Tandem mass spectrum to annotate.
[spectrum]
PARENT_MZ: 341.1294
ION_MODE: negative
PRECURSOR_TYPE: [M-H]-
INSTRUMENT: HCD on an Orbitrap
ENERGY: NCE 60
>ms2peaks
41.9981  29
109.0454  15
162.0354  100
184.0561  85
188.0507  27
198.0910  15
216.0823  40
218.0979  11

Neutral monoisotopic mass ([M-H]-): 341.1294 + 1.0073 = 342.1367 Da
formula_candidates=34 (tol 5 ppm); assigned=C19H19FN2O3; error=-3.8 ppm; rdbe=11
Peak-by-peak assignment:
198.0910 C13H12NO-, loss of C6H6FNO2
109.0454 C7H6F-, loss of C12H12N2O3
41.9981 CNO-, loss of C18H18FNO2; cyanate
Conclusion: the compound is O=C(O)c1cccc(C(=O)N2CCCCC2Cc2ccc(F)cc2)n1, formula C19H19FN2O3.
